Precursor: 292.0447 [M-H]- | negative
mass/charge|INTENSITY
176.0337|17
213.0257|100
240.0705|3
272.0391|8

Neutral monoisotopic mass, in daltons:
293.0522
Which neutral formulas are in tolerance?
C12H14F3NS2 (0.0 ppm), C14H12FNO3S (-0.7 ppm), C8H11F4NO6 (-0.9 ppm), C8H13FN5O2PS (+2.8 ppm), C10H11F3N3O2P (-7.2 ppm); 50 CHNOPSFCl formulas within 10 ppm
Give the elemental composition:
C14H12FNO3S
Which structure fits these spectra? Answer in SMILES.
COC(=O)c1ccc(F)c(NC(=O)Cc2cccs2)c1
Name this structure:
methyl 4-fluoro-3-[2-(thiophen-2-yl)acetamido]benzoate
MS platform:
Bruker timsTOF Pro 2
Energy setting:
40 eV
CCS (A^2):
168.8
